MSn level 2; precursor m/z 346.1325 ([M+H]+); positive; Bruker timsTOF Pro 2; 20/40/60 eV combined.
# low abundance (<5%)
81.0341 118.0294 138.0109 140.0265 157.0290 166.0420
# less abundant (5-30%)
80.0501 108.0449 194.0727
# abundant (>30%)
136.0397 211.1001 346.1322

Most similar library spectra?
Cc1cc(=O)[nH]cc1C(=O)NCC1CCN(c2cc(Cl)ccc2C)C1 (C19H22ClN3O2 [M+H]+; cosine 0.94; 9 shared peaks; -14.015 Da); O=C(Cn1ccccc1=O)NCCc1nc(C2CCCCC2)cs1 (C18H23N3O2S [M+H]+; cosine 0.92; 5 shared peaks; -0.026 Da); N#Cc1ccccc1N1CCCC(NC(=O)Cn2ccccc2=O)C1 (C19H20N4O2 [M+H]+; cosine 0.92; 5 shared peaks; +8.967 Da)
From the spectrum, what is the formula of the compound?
C18H20ClN3O2
Assign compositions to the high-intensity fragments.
211.1001 C11H16ClN2+, 194.0727 C11H13ClN+, 136.0397 C7H6NO2+, 108.0449 C6H6NO+, 80.0501 C5H6N+
Sum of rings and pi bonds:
10
SMILES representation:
Cc1cc(=O)[nH]cc1C(=O)NCC1CCN(c2ccc(Cl)cc2)C1
Give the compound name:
N-{[1-(4-chlorophenyl)pyrrolidin-3-yl]methyl}-4-methyl-6-oxo-1,6-dihydropyridine-3-carboxamide
